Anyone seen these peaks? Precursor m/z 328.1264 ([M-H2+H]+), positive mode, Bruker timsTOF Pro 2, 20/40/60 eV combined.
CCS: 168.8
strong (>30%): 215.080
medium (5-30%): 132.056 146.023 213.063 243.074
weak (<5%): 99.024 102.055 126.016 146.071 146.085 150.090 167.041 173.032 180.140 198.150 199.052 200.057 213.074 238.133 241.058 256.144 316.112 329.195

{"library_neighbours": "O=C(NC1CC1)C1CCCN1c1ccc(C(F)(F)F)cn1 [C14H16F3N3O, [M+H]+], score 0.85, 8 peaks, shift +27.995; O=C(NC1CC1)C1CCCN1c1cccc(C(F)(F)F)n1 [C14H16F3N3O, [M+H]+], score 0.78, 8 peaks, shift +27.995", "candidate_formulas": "C15H18F3N3O2 (-1.0 ppm), C10H21F2N5O3S (+4.4 ppm), C21H16FN3 (+5.9 ppm), C13H23F3NO3P (-6.1 ppm), C15H21F2N3OS (-7.8 ppm); 46 CHNOPSFCl formulas within 10 ppm", "formula": "C15H18F3N3O2", "smiles": "O=C(C1CCCN1c1cc(C(F)(F)F)ccn1)N1CCOCC1"}
